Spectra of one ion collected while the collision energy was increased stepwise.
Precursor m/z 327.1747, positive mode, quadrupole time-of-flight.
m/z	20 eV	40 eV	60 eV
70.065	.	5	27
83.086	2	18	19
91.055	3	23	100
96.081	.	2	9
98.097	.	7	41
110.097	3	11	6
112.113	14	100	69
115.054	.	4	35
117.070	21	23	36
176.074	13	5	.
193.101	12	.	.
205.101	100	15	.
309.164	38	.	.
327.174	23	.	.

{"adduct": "[M+H]+", "fragments": "309.164 C16H25N2O2S+; 176.074 C7H14NO2S+; 117.070 C9H9+; 115.054 C9H7+; 112.113 C7H14N+; 110.097 C7H12N+; 98.097 C6H12N+; 91.055 C7H7+", "formula": "C16H26N2O3S", "smiles": "CC1CC(C)CN(S(=O)(=O)NCC(O)Cc2ccccc2)C1"}
